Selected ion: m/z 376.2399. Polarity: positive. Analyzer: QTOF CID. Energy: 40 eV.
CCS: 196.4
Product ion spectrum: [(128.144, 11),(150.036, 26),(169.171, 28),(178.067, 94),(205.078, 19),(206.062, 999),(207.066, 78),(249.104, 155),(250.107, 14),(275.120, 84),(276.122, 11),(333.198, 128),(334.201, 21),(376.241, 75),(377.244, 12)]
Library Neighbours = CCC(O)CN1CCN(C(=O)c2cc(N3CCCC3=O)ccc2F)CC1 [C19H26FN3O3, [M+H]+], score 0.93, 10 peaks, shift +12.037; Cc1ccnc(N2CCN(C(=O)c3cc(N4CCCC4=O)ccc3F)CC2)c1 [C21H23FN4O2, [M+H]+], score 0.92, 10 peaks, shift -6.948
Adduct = [M+H]+
Candidate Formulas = C13H32ClF2N7O (+0.3 ppm), C21H30FN3O2 (+1.1 ppm), C16H30F5N3O (+4.6 ppm), C16H33N5O3S (+5.9 ppm); 31 CHNOPSFCl formulas within 10 ppm
Formula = C21H30FN3O2
Smiles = CC(C)(C)CCN1CCN(C(=O)c2cc(N3CCCC3=O)ccc2F)CC1
